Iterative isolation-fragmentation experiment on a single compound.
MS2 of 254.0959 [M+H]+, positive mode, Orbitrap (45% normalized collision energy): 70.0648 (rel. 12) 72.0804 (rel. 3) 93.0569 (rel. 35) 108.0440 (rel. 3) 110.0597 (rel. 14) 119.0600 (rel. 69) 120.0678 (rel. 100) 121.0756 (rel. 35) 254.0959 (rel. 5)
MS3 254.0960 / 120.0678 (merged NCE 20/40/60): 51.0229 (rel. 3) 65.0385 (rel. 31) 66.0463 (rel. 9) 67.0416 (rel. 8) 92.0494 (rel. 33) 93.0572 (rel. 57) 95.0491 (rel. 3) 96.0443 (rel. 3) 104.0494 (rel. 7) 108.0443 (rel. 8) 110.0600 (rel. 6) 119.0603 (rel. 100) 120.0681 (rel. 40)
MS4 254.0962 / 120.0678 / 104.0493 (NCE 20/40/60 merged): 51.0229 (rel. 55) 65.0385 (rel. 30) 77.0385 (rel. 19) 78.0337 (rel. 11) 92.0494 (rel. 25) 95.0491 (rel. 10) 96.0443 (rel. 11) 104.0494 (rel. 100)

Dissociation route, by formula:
C11H16N3O2S+, minus C4H8NO2S gives C7H8N2+, minus H2N gives C7H6N+
1. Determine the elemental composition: C11H15N3O2S
2. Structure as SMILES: N1(S(=O)(=O)N2CCCC2)CCc2cccnc21
